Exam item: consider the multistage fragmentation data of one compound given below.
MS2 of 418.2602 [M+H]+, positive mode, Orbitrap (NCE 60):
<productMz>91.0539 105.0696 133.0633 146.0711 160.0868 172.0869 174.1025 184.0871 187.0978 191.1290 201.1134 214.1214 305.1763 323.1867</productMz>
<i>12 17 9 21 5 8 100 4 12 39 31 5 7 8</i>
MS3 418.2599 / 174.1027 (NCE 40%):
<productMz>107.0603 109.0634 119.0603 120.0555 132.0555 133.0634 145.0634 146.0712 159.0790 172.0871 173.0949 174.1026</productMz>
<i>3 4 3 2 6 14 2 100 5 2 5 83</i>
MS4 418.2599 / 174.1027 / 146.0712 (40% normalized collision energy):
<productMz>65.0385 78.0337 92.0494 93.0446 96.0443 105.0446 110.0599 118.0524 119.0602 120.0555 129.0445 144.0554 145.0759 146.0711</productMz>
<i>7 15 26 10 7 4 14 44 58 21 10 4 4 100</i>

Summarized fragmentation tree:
C25H32N5O+, minus C15H20N2O gives C10H12N3+, minus C2H4 gives C8H8N3+
Q: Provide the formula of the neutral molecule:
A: C25H31N5O
Q: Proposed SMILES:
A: O=C(CCc1ccccc1)N1CCCC2(C1)Nc1cccnc1N=C2NC1CCCC1
